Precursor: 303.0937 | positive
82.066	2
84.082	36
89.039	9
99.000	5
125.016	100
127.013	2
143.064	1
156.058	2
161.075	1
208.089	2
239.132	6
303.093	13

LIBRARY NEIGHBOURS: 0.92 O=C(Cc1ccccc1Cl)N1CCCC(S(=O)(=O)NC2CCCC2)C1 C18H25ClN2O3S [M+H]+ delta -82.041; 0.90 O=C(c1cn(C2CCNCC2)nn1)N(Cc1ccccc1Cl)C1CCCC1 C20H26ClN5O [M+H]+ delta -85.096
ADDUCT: [M+H]+
CANDIDATE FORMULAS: C13H19ClN2O2S (+2.8 ppm), C9H12F2N8S (-3.1 ppm), C9H17F3N4S2 (+5.8 ppm), C8H17ClF2N6S (-9.2 ppm); 55 CHNOPSFCl formulas within 10 ppm
FORMULA: C13H19ClN2O2S
PRECURSOR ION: C13H20ClN2O2S+
FRAGMENTS: 125.016 C7H6Cl+; 89.039 C7H5+; 84.082 C5H10N+
DIAGNOSTIC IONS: 125.016 = chlorobenzyl, 84.082 = tetrahydropyridinium (piperidine type)
SMILES: CN(C1CCNCC1)S(=O)(=O)Cc1ccccc1Cl
INSTRUMENT: Bruker timsTOF Pro 2
COLLISION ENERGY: stepped 20/40/60 eV
CCS: 163.6
